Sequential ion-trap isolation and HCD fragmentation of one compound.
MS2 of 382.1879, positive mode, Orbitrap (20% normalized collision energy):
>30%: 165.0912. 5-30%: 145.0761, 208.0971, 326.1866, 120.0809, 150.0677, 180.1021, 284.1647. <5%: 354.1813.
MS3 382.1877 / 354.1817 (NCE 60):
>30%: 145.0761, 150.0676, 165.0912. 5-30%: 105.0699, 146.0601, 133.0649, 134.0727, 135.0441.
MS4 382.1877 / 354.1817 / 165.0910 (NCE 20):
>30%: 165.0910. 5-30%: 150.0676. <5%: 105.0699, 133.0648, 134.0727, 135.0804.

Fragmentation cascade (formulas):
C20H24N5O3+, minus N2 gives C20H24N3O3+, minus C10H11N3O gives C10H13O2+
- Adduct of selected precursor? [M+H]+
- Formula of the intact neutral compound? C20H23N5O3
- Can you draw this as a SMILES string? n1ncn(C(Cc2ccccc2)C(=O)NCCc2ccc(OC)c(OC)c2)n1
